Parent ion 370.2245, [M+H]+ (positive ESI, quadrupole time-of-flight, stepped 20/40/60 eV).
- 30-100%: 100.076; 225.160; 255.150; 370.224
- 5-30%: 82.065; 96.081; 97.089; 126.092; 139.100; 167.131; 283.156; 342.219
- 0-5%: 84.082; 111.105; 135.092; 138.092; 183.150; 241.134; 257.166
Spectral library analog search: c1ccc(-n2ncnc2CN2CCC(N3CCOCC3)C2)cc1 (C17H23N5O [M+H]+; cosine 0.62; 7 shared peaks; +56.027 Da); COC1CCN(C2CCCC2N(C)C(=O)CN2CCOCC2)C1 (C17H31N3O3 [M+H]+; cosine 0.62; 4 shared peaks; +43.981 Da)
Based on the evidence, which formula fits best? C20H27N5O2
Key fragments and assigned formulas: 225.160 C12H21N2O2+; 126.092 C7H12NO+; 100.076 C5H10NO+
Any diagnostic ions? 100.076 = methylene-morpholinium, 84.082 = tetrahydropyridinium (piperidine type)
functional_groups: amide; tertiary amine; benzene ring; piperidine; morpholine
Inferred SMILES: O=C(Cn1cc(-c2ccccc2)nn1)N1CCCCC1CN1CCOCC1
